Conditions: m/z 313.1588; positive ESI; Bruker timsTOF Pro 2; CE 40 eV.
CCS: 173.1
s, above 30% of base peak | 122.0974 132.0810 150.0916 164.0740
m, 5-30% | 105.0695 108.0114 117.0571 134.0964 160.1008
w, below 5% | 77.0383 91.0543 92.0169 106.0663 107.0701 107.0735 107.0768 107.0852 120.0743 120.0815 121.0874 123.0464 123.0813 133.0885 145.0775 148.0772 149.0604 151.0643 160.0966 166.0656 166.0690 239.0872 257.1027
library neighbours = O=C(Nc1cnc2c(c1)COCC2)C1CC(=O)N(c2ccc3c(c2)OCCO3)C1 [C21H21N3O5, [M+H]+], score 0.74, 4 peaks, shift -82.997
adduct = [M+H]+
neutral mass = 312.1508
formula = C15H24N2O3S
smiles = CCCCS(=O)(=O)N(C)CC(=O)Nc1c(C)cccc1C
name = N-(2,6-dimethylphenyl)-2-(N-methylbutane-1-sulfonamido)acetamide
